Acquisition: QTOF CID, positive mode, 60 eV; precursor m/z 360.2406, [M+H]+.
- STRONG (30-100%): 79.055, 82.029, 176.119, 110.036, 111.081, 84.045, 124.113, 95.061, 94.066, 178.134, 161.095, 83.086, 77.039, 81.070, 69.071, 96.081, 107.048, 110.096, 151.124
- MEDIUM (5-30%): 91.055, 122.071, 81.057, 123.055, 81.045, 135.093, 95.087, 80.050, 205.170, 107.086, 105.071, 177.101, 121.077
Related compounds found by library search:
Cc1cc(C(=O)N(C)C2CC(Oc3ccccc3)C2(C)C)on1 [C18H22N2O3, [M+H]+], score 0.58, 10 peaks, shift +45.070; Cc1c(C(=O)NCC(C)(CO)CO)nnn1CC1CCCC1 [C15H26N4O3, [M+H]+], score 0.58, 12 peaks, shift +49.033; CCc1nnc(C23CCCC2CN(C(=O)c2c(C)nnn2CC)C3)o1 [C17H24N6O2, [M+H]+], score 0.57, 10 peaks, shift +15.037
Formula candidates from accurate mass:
C19H29N5O2 (+3.3 ppm), C18H33NO6 (+7.1 ppm), C11H28F3N9O (-9.9 ppm); 18 CHNOPSFCl formulas within 10 ppm
Give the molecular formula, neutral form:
C19H29N5O2
Which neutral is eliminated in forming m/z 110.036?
C15H26N2O
Inferred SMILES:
CC(C)C1(C(=O)NCC2CC3(CCC3)CN2C(=O)c2cn(C)nn2)CC1
